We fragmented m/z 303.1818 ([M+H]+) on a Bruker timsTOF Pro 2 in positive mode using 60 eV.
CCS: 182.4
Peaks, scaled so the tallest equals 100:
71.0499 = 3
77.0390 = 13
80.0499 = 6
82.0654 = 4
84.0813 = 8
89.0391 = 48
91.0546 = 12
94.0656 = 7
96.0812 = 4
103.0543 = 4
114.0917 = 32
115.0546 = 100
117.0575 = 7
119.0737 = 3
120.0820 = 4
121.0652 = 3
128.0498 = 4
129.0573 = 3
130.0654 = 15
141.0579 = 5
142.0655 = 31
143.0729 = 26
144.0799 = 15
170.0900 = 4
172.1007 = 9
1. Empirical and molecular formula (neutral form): C16H22N4O2
2. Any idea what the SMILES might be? COCc1cccc(-n2cc(CN3CCC(O)CC3)nn2)c1
3. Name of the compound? 1-({1-[3-(methoxymethyl)phenyl]-1H-1,2,3-triazol-4-yl}methyl)piperidin-4-ol
